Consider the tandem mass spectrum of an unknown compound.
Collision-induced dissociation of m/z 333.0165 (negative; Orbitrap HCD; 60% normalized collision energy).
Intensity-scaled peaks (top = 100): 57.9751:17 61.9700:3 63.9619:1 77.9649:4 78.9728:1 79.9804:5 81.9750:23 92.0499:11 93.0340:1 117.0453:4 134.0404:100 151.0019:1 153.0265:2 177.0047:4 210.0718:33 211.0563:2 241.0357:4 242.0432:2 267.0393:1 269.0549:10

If [M-H]- is correct, the neutral compound is 333.0165 + 1.0073 = 334.0238 Da.
Formula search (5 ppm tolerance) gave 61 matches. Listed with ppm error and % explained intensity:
C8H14ClF2N4O2PS +1.8 ppm, 96%
C15H11FN2O2S2 -2.5 ppm, 100%
C7H10ClF3N6O2S +3.4 ppm, 93%
On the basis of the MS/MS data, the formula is C15H11FN2O2S2 (-2.5 ppm; 11 rings and double bonds).
Diagnostic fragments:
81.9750 C3NS-, loss of C12H10FNO2S
79.9804 H2NO2S-, loss of C15H8FNS
77.9649 NO2S-, loss of C15H10FNS
61.9700 NOS-, loss of C15H10FNOS
Each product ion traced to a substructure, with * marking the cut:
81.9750 *c1cnsc1*
79.9804 *S(N)(=O)=O
77.9649 *S(N)(=O)=O
Formula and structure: C15H11FN2O2S2; NS(=O)(=O)c1ccc(-c2sncc2-c2ccc(F)cc2)cc1
